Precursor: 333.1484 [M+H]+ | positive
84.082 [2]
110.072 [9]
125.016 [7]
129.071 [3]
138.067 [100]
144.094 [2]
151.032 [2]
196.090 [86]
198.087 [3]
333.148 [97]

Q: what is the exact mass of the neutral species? 332.1404. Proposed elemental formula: C17H21ClN4O. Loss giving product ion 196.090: C6H7N3O. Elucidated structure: Cc1cc(NC(=O)N2CCC(c3cccc(Cl)c3)CC2)nn1C. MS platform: Bruker timsTOF Pro 2. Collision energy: 20/40/60 eV combined. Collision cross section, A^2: 187.9.
